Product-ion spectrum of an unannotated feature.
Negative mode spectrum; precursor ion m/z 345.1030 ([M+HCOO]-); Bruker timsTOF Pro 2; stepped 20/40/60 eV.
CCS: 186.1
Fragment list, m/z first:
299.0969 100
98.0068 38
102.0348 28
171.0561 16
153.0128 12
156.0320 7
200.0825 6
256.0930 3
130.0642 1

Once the [M+HCOO]- adduct is accounted for, M = 345.1030 - 44.9982 = 300.1048 Da.
Elemental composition C15H16N4OS (+1.0 ppm, RDBE 10), picked from 40 formulas within 10 ppm.
Main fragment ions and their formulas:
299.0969 C15H15N4OS-, loss of formic acid from the adduct (CH2O2)
200.0825 C11H10N3O-, loss of C5H7NO2S
171.0561 C10H7N2O-, loss of C6H10N2O2S
153.0128 C6H5N2OS-, loss of C10H12N2O2
102.0348 C7H4N-, loss of C9H13N3O3S
98.0068 C4H4NS-, loss of C12H13N3O3
These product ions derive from Cc1csc(CNC(=O)NC(C)c2ccc(C#N)cc2)n1, molecular formula C15H16N4OS.
